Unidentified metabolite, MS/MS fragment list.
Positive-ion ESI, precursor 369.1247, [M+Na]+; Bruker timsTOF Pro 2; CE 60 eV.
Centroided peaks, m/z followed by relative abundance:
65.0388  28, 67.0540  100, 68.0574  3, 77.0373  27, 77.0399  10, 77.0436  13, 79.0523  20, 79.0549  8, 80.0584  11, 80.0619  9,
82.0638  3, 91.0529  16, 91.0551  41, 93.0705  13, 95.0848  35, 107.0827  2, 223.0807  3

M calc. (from [M+Na]+): 369.1247 - 22.9892 = 346.1355 Da
formula_candidates=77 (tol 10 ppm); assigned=C18H22N2O3S; error=+1.1 ppm; rdbe=9
Fragment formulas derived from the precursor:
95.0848 C7H11+, loss of C11H11N2NaO3S
93.0705 C7H9+, loss of C11H13N2NaO3S
91.0551 C7H7+, loss of C11H15N2NaO3S
80.0619 C6H8+, loss of C12H14N2NaO3S
77.0399 C6H5+, loss of C12H17N2NaO3S; phenyl
67.0540 C5H7+, loss of C13H15N2NaO3S
65.0388 C5H5+, loss of C13H17N2NaO3S
Structural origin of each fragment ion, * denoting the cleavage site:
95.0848 *C(C1CC1)C1CC1
93.0705 *C(C1CC1)C1CC1
77.0399 *c1ccccc1
Our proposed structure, Cc1nc(S(=O)(=O)N(C)C(C2CC2)C2CC2)c(-c2ccccc2)o1, matches the formula C18H22N2O3S.
